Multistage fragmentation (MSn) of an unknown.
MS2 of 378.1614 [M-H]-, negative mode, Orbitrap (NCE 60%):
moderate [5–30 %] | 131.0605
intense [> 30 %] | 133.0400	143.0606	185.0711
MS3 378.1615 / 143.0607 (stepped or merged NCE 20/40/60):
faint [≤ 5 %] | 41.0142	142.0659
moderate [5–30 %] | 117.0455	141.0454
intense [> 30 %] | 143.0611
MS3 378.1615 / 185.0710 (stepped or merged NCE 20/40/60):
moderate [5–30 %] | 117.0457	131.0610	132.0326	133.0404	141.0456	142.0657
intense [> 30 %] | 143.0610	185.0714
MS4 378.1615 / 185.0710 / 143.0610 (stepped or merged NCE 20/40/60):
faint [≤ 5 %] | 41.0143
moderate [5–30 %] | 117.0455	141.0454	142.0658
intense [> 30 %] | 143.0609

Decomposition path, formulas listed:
C22H21FN3O2-, minus C13H14FNO2 gives C9H7N2-
C22H21FN3O2-, minus C11H12FNO gives C11H9N2O-, minus C2H2O gives C9H7N2-
Formula: C22H22FN3O2
Name: droperidol
Smiles: O=C(CCCN1CC=C(n2c(=O)[nH]c3ccccc32)CC1)c1ccc(F)cc1
